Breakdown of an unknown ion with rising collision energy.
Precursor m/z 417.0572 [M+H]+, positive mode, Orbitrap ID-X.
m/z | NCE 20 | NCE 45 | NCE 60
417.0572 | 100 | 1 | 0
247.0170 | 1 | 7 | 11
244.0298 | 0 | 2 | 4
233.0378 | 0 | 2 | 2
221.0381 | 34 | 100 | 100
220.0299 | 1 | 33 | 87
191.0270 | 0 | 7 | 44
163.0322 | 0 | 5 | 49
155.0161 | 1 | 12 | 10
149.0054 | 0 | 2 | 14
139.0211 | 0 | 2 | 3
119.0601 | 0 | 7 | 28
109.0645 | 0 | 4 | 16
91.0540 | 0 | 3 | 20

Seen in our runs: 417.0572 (C19H17N2O5S2+) tops the low-energy scan, 221.0381 (C10H9N2O2S+) tops the high-energy scan.
1. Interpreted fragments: 247.0170 C11H7N2O3S+, 221.0381 C10H9N2O2S+, 191.0270 C9H7N2OS+, 163.0322 C8H7N2S+, 155.0161 C7H7O2S+, 149.0054 C8H5OS+, 91.0540 C7H7+
2. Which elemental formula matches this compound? C19H16N2O5S2
3. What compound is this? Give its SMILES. Cc1ccc(S(=O)(=O)CC(=O)Nc2nc(-c3ccc4c(c3)OCO4)cs2)cc1
